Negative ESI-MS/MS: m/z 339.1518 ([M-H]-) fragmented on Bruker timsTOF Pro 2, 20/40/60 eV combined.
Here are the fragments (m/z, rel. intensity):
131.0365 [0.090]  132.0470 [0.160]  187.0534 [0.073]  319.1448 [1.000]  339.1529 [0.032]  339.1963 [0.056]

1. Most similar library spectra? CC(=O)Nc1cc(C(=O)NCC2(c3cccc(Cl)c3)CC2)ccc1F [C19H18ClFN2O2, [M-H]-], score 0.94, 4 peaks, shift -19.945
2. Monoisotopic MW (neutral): 340.1587
3. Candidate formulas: C21H25O2P (-0.4 ppm), C20H21FN2O2 (+1.1 ppm), C13H26F2N4S2 (+7.0 ppm); 44 CHNOPSFCl formulas within 10 ppm
4. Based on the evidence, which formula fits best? C20H21FN2O2
5. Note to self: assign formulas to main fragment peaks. 319.1448 C20H19N2O2-; 131.0365 C8H5NO-
6. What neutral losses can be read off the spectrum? FH (hydrogen fluoride) to 319.1448
7. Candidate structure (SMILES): CC(=O)Nc1cc(C(=O)NCC2(c3ccccc3C)CC2)ccc1F
